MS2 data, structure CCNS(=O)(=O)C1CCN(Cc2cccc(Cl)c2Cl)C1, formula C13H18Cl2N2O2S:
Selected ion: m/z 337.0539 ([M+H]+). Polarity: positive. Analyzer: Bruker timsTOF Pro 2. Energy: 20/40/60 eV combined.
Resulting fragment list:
| m/z | rel. int. |
|---|---|
| 68.050 | 27 |
| 89.039 | 47 |
| 99.000 | 29 |
| 123.000 | 149 |
| 158.977 | 999 |
| 177.069 | 27 |
| 228.035 | 109 |
| 337.054 | 416 |
